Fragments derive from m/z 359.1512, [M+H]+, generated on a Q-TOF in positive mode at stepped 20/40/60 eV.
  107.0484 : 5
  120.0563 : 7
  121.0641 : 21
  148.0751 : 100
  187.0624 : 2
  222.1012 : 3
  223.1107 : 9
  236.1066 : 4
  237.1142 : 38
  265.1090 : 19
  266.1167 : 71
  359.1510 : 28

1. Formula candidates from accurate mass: C12H27ClN4O4S (-0.6 ppm), C21H18N4O2 (+2.6 ppm), C13H25F3N4S2 (-9.4 ppm), C12H28Cl2N6S (-9.5 ppm); 76 CHNOPSFCl formulas within 10 ppm
2. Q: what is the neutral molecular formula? C21H18N4O2
3. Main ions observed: 265.1090 C15H13N4O+; 237.1142 C14H13N4+; 121.0641 C8H9O+; 120.0563 C6H6N3+; 107.0484 C7H7O+
4. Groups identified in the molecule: amide; benzene ring; pyridine; pyrazole
5. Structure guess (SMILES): Cc1n[nH]c2ncc(NC(=O)C(Oc3ccccc3)c3ccccc3)cc12
